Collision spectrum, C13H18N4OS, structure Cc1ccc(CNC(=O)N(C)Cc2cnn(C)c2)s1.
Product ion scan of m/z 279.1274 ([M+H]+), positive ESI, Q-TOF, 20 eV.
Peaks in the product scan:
strong (>30%): 95.0607 [C5H7N2+] 111.0267 [C6H7S+]
medium (5-30%): 99.0556 [C4H7N2O+] 126.1031 [C6H12N3+] 138.0664 [C6H8N3O+] 279.1275 [C13H19N4OS+]
weak (<5%): 83.0608 [C4H7N2+] 99.0269 [C5H7S+] 140.0529 151.0870 205.0797
CCS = 238.1
